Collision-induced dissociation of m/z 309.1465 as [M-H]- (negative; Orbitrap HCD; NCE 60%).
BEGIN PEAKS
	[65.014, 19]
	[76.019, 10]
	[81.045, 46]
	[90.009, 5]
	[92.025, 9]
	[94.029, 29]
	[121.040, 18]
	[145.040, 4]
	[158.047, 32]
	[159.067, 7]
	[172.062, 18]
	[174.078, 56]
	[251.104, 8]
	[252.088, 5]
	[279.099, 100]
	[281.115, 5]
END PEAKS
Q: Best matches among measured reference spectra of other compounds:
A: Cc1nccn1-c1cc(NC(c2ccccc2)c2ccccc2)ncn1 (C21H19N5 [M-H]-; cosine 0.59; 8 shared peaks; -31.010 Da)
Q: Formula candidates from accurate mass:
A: C16H18N6O (-1.4 ppm), C14H27ClO5 (-3.0 ppm), C13H27FN2OS2 (-3.6 ppm); 15 CHNOPSFCl formulas within 5 ppm
Q: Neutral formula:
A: C16H18N6O
Q: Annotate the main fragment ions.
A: 279.099 C14H11N6O-; 174.078 C8H8N5-; 81.045 C4H5N2-
Q: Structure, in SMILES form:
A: CCOc1ccc(CNc2cc(-n3ccnc3C)ncn2)cn1
